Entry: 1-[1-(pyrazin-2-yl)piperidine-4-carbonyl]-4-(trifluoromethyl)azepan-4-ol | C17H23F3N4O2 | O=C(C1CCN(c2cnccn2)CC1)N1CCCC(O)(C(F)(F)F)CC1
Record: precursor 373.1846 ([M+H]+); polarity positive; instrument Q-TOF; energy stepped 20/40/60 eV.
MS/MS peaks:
mz,intensity,formula
373.185,100,C17H24F3N4O2+
278.137,3,C13H19F3NO2+
190.098,40,
184.095,7,C7H13F3NO+
172.088,3,
162.103,30,
160.088,3,
146.076,2,C7H10F2N+
134.072,9,
108.056,35,C5H6N3+
81.045,2,
79.030,2,
